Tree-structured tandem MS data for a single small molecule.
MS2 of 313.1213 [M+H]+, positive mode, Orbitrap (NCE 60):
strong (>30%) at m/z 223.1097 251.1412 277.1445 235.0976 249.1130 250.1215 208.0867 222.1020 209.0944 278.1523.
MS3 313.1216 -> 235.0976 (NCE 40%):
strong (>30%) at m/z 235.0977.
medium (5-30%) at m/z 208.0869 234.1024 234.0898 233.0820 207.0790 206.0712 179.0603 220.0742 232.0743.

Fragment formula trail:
C17H18ClN4+ -(C3H7Cl)-> C14H11N4+
What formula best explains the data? C17H17ClN4
Inferred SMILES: Cc1cc(N2CCCC2)n2ncc(-c3ccccc3Cl)c2n1
Which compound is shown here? 3-(2-Chlorophenyl)-5-methyl-7-(pyrrolidin-1-yl)pyrazolo)1,5-a(pyrimidine
